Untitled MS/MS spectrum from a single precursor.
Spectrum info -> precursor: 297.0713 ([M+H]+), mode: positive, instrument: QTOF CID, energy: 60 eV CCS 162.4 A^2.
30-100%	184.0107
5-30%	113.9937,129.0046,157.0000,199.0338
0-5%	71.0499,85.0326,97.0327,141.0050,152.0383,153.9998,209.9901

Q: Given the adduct [M+H]+, what is the neutral mass? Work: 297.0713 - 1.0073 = 296.0640 Da.
Accurate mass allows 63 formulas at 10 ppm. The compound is C13H13FN2O3S (+3.1 ppm, 8 rings plus double bonds).
My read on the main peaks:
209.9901 C8H3FN2O2S+, loss of C5H11O
199.0338 C8H8FN2OS+, loss of C5H6O2
184.0107 C7H5FN2OS+, loss of C6H9O2
141.0050 C6H4FNS+, loss of C7H10NO3
Q: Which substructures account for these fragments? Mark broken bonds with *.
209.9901 *Oc1cc(F)cc2sc(NC(*)=O)nc12
199.0338 *Nc1nc2c(OC)cc(F)cc2s1
184.0107 *Nc1nc2c(O*)cc(F)cc2s1
Best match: COc1cc(F)cc2sc(NC(=O)C3CCCO3)nc12 [C13H13FN2O3S]
WARNING: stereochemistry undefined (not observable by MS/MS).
